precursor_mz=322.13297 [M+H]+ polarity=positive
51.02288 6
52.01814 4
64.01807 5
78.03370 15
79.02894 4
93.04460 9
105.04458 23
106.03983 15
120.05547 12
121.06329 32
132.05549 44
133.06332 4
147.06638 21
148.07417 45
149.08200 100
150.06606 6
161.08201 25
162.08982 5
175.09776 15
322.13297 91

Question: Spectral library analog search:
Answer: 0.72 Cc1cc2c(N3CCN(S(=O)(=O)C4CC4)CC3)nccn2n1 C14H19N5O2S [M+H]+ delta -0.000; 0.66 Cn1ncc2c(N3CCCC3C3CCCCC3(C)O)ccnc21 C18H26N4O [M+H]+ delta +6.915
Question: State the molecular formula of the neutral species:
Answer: C14H19N5O2S
Question: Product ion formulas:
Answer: 161.08201 C8H9N4+; 149.08200 C7H9N4+; 148.07417 C7H8N4+; 147.06638 C7H7N4+; 132.05549 C7H6N3+
Question: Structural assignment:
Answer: Cn1ccc2c(N3CCN(S(=O)(=O)C4CC4)CC3)ncnc21
Question: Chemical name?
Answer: 1-(cyclopropanesulfonyl)-4-{7-methyl-7H-pyrrolo[2,3-d]pyrimidin-4-yl}piperazine
Question: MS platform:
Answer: Orbitrap ID-X, MSn scans merged into one pseudo-MS2
Question: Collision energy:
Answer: stepped or merged NCE 20/40/45/60
